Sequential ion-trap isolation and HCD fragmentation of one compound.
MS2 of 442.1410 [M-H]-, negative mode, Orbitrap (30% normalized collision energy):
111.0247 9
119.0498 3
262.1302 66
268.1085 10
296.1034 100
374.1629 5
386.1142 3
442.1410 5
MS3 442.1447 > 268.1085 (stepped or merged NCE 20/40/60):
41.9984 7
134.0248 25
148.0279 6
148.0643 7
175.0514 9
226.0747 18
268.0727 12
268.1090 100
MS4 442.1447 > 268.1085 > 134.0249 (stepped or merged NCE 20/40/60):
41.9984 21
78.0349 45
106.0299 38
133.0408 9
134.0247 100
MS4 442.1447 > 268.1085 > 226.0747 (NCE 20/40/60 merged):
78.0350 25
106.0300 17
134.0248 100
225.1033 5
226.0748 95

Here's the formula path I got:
C25H20N3O5- -(C10H6O3)-> C15H14N3O2- -(C8H10N2)-> C7H4NO2-
C25H20N3O5- -(C10H6O3)-> C15H14N3O2- -(C2H4N)-> C13H10N2O2-
{"formula": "C25H21N3O5", "smiles": "CC1Oc2ccc(NC(=O)c3cccc(NC(=O)C4Cc5ccccc5O4)c3)cc2NC1=O"}
